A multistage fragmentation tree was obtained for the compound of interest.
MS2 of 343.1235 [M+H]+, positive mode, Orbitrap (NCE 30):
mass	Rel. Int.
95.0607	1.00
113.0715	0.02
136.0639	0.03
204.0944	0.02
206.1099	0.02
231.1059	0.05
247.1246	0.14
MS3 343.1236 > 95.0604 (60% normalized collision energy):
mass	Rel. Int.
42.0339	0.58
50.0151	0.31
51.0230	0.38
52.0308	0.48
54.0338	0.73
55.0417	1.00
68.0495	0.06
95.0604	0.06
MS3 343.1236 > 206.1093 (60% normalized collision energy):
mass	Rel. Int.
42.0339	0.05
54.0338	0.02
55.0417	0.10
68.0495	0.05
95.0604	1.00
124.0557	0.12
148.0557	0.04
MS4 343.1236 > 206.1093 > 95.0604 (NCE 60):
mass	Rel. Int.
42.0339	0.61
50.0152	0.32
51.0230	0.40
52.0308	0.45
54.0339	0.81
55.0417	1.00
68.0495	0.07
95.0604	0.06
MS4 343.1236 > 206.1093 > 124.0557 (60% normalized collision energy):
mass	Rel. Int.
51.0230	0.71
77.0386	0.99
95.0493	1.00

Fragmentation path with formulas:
C14H20FN4O3S+ -(C9H13FN2O3S)-> C5H7N2+
C14H20FN4O3S+ -(C3H7NO3S)-> C11H13FN3+ -(C6H6FN)-> C5H7N2+
C14H20FN4O3S+ -(C3H7NO3S)-> C11H13FN3+ -(C4H6N2)-> C7H7FN+
- What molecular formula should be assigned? C14H19FN4O3S
- Translate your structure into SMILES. CC(CO)NS(=O)(=O)c1cc(F)ccc1NCc1ccn(C)n1
